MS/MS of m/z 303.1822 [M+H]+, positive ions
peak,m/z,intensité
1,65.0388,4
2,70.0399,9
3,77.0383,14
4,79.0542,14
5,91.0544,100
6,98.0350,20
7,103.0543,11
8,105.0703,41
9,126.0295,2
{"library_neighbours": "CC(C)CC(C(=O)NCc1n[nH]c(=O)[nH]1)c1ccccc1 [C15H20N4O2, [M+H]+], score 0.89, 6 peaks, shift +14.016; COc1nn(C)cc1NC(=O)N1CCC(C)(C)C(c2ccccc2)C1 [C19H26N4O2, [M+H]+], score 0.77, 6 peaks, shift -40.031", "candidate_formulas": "C16H22N4O2 (+2.1 ppm), C14H27N2O3P (-3.3 ppm), C15H27ClN2O2 (-3.9 ppm), C11H20F2N8 (-9.8 ppm); 16 CHNOPSFCl formulas within 10 ppm", "formula": "C16H22N4O2", "fragments": "105.0703 C8H9+, 98.0350 C3H4N3O+, 91.0544 C7H7+, 79.0542 C6H7+, 77.0383 C6H5+", "groups": "amide; benzene ring", "smiles": "CC(C)(C)C(Cc1ccccc1)NC(=O)Cn1cn[nH]c1=O", "instrument": "Bruker timsTOF Pro 2", "collision_energy": "60 eV", "ccs": "168.9"}
